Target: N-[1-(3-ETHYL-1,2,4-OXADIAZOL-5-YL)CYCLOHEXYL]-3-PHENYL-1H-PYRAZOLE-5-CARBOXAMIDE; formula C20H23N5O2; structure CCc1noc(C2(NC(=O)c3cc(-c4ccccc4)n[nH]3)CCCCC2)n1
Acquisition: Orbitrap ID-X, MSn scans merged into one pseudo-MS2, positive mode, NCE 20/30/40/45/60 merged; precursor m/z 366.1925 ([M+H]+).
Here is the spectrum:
63.0228 198
79.0541 315 C6H7+
81.0698 593 C6H9+
89.0385 553
98.0963 391 C6H12N+
109.0647 230 C7H9O+
115.0542 417
116.0494 964
171.0553 999 C10H7N2O+
179.1179 707 C10H15N2O+
189.0658 432 C10H9N2O2+
268.1441 255 C16H18N3O+
